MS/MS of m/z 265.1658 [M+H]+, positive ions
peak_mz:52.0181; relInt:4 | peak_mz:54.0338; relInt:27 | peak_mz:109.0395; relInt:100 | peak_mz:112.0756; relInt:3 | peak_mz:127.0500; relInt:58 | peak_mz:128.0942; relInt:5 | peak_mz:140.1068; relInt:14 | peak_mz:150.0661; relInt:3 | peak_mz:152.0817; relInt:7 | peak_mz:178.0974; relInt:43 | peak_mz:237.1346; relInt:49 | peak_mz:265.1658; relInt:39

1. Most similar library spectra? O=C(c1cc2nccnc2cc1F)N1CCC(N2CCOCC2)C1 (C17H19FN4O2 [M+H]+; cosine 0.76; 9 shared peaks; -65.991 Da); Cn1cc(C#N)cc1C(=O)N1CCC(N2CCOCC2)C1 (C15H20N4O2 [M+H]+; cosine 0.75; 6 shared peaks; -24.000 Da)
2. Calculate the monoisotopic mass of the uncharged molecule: 264.1586
3. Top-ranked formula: C13H20N4O2
4. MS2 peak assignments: 237.1346 C11H17N4O2+; 178.0974 C9H12N3O+; 140.1068 C8H14NO+; 109.0395 C5H5N2O+; 54.0338 C3H4N+
5. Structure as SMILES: Cn1ccc(C(=O)N2CCC(N3CCOCC3)C2)n1
6. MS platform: Orbitrap ID-X, MSn scans merged into one pseudo-MS2
7. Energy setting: stepped or merged NCE 20/30/40/60
